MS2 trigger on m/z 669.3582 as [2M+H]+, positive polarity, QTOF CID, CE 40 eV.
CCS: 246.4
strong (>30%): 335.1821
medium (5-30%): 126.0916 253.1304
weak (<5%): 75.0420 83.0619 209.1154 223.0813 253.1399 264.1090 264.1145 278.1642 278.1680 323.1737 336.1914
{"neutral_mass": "334.1753", "formula": "C15H22N6O3", "fragments": "335.1821 C15H23N6O3+; 253.1304 C11H17N4O3+; 126.0916 C7H12NO+", "smiles": "C1CN(CC)C(c2cncn2C)C(CNC(=O)c2nonc2C)O1"}
